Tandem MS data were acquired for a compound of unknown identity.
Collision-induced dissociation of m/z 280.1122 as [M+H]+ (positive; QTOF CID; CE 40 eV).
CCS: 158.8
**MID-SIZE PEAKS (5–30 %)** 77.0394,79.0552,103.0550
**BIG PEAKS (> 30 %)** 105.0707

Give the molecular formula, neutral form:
C13H17N3O2S
Assigned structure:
c1ccc(CCn2c(SCCCO)n[nH]c2=O)cc1
